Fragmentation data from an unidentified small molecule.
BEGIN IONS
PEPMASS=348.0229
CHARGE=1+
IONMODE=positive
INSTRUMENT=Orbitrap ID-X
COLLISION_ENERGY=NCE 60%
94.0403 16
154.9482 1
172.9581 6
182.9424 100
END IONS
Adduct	[M+H]+
Neutral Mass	347.0157
Formula	C16H14BrNO3
Rdbe	10
Smiles	CCC(=O)Nc1ccc(OC(=O)c2ccccc2Br)cc1
